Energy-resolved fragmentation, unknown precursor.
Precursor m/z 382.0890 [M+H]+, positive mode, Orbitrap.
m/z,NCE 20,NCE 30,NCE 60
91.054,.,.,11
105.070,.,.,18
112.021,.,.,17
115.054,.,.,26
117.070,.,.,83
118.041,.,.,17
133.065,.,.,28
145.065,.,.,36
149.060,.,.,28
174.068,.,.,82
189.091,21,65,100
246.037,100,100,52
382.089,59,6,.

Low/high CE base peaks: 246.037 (C8H12N3O2S2+) / 189.091 (C12H13O2+).
Exercise: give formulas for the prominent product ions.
246.037 C8H12N3O2S2+; 189.091 C12H13O2+; 174.068 C11H10O2+; 149.060 C9H9O2+; 145.065 C10H9O+; 133.065 C9H9O+; 118.041 C8H6O+; 117.070 C9H9+
What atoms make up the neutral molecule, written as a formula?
C16H19N3O4S2
Proposed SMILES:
Cc1nc(N2CCCC2c2ccc3c(c2)OCCO3)sc1S(N)(=O)=O
